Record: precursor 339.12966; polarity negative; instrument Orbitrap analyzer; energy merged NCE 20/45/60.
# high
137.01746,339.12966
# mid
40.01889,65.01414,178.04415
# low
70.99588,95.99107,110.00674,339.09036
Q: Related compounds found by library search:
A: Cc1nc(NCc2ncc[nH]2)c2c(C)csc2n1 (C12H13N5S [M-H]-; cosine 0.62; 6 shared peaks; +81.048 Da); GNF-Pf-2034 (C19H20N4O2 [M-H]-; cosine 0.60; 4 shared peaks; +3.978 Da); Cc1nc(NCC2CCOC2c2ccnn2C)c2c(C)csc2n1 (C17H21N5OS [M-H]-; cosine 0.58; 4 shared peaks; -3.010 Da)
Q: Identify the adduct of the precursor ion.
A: [M-H]-
Q: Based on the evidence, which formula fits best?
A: C18H20N4OS
Q: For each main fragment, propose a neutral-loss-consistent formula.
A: 178.04415 C8H8N3S-; 95.99107 C4H2NS-; 65.01414 C3HN2-; 40.01889 C2H2N-
Q: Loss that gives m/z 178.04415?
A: C10H11NO
Q: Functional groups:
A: amide; benzene ring; pyrazole; thiazole
Q: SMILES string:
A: Cc1nc(C)c(-c2cc(C(=O)NCCCc3ccccc3)n[nH]2)s1
